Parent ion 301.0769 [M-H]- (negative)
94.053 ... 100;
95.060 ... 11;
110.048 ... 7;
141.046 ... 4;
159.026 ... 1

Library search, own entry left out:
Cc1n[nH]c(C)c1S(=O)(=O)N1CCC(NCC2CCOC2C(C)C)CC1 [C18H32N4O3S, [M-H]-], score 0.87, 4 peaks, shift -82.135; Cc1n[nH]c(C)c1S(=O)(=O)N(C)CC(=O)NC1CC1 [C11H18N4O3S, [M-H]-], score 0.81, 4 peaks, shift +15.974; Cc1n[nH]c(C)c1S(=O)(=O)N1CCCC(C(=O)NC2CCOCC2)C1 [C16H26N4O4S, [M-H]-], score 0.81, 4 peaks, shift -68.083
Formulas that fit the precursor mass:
C14H14N4O2S (+1.4 ppm), C10H14N4O7 (-6.9 ppm), C12H13F3N4S (+9.5 ppm), C17H16FO2P (-10.0 ppm); 52 CHNOPSFCl formulas within 10 ppm
What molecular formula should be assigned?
C14H14N4O2S
Which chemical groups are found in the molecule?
aniline nitrogen; nitrile; sulfonamide; benzene ring; pyrazole
SMILES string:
Cc1n[nH]c(C)c1S(=O)(=O)N1CCc2ccc(C#N)cc21
Substance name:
1-[(3,5-dimethyl-1H-pyrazol-4-yl)sulfonyl]-2,3-dihydro-1H-indole-6-carbonitrile
Instrument:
Bruker timsTOF Pro 2
Energy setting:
60 eV
CCS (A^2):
164.5
